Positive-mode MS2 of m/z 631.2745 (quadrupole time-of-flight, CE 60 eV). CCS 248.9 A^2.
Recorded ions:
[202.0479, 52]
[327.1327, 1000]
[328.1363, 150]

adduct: [2M+Na]+
neutral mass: 304.1423
formula: C16H20N2O4
fragments: 327.1327 C16H20N2NaO4+
name: ethyl 1-{2H,3H,4H-pyrano[2,3-c]pyridine-6-carbonyl}pyrrolidine-2-carboxylate
smiles: CCOC(=O)C1CCCN1C(=O)c1cc2c(cn1)OCCC2
